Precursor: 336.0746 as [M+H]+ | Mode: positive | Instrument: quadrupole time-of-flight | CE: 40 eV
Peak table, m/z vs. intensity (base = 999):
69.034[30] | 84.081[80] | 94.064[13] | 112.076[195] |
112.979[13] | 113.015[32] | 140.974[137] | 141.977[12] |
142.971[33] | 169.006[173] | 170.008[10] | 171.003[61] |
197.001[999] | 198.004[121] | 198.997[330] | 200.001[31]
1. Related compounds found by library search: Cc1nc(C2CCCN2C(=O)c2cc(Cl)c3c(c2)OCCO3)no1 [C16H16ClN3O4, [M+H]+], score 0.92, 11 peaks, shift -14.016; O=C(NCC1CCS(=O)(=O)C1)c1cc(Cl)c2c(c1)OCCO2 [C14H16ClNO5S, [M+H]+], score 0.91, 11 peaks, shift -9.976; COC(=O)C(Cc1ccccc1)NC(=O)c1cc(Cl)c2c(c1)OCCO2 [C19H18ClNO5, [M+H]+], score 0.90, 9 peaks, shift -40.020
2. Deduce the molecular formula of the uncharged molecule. C15H14ClN3O4
3. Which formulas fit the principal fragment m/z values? 197.001 C9H6ClO3+, 169.006 C8H6ClO2+, 140.974 C6H2ClO2+, 113.015 C6H6Cl+, 69.034 C4H5O+
4. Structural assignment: O=C(c1cc(Cl)c2c(c1)OCCO2)N1CCCC1c1ncon1
